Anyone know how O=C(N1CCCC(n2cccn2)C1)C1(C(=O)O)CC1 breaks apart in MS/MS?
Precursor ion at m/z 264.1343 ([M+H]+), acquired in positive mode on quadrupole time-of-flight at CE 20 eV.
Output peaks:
(264.135 1.00)[C13H18N3O3+] (196.097 0.73)[C10H14NO3+] (246.124 0.52)[C13H16N3O2+] (178.088 0.38)[C10H12NO2+] (84.081 0.33)[C5H10N+] (142.051 0.29)[C6H8NO3+] (113.024 0.11)[C5H5O3+] (220.145 0.10)[C12H18N3O+] (110.062 0.02)[C6H8NO+] (97.028 0.02)[C5H5O2+] (130.050 0.02)[C5H8NO3+]
Ion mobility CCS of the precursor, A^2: 152.6
